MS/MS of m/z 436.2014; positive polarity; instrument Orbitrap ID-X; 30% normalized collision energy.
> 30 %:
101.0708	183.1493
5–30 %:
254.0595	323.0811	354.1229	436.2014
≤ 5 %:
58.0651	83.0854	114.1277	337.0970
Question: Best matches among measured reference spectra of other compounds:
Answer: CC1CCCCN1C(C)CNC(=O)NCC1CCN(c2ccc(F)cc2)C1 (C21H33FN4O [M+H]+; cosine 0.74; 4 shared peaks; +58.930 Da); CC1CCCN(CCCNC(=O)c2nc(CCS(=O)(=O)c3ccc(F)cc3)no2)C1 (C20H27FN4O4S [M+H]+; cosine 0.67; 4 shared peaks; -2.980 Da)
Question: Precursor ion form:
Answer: [M+H]+
Question: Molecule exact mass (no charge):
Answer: 435.1940
Question: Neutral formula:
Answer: C20H29N5O4S
Question: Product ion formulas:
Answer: 354.1229 C14H20N5O4S+; 337.0970 C14H17N4O4S+; 323.0811 C13H15N4O4S+; 254.0595 C10H12N3O3S+; 183.1493 C10H19N2O+; 101.0708 C4H9N2O+
Question: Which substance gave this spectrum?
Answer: N-{2-[CYCLOHEXYL(METHYL)AMINO]ETHYL}-5-[4-(DIMETHYLSULFAMOYL)PHENYL]-1,3,4-OXADIAZOLE-2-CARBOXAMIDE
Question: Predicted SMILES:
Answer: CN(CCNC(=O)c1nnc(-c2ccc(S(=O)(=O)N(C)C)cc2)o1)C1CCCCC1
